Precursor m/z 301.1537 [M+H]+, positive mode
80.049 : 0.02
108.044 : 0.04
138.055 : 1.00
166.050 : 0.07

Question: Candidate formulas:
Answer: C11H21N6O2P (+0.2 ppm), C17H20N2O3 (-3.2 ppm), C10H25FN4OS2 (+3.5 ppm), C8H22FN6O3P (-3.6 ppm); 16 CHNOPSFCl formulas within 5 ppm
Question: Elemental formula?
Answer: C17H20N2O3
Question: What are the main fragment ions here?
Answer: 166.050 C8H8NO3+; 138.055 C7H8NO2+; 108.044 C6H6NO+
Question: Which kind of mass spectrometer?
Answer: Orbitrap ID-X
Question: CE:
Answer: NCE 60
